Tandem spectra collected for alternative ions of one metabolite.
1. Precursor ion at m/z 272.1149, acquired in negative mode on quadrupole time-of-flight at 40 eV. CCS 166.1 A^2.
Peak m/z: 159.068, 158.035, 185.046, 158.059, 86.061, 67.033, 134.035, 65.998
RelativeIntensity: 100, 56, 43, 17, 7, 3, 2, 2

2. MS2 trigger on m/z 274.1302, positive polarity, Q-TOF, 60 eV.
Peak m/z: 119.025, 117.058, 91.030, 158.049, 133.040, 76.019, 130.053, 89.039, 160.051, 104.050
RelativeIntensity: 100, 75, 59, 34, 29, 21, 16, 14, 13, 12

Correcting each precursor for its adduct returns 273.1222 from 272.1149 as [M-H]-, 273.1229 from 274.1302 as [M+H]+.
Q: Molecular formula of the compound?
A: C13H15N5O2
Q: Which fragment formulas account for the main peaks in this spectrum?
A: from the [M-H]- precursor, 185.046 C9H5N4O-; 159.068 C8H7N4-; 158.035 C8H4N3O-; 86.061 C4H8NO-
Q: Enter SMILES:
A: O=C(Nc1ccc(-n2cccn2)nc1)N1CCOCC1
